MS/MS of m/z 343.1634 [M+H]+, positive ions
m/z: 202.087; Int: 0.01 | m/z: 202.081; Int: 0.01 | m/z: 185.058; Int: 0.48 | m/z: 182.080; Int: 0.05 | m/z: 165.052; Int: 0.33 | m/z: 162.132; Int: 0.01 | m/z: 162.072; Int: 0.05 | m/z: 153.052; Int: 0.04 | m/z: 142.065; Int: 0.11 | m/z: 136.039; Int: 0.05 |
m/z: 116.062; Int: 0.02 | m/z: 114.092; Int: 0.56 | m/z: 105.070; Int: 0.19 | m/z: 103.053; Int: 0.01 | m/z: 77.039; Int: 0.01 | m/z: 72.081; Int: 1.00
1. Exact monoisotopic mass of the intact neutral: 342.1555
2. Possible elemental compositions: C9H24Cl2N10 (-0.4 ppm), C17H21F3N2O2 (+1.8 ppm), C11H23FN4O7 (+3.1 ppm), C15H29F2O2PS (-9.6 ppm); 55 CHNOPSFCl formulas within 10 ppm
3. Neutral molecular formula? C17H21F3N2O2
4. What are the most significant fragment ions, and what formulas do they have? 185.058 C10H8F3+; 153.052 C9H7F2+; 142.065 C10H8N+; 136.039 C7H6NO2+; 114.092 C6H12NO+; 105.070 C8H9+; 72.081 C4H10N+
5. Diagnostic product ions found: 72.081 = valine immonium
6. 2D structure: CC(=O)NC(C(=O)NC1CC1c1ccccc1C(F)(F)F)C(C)C
7. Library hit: 2-acetamido-3-methyl-N-{2-[2-(trifluoromethyl)phenyl]cyclopropyl}butanamide
8. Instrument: Bruker timsTOF Pro 2
9. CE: 40 eV
10. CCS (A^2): 176.6
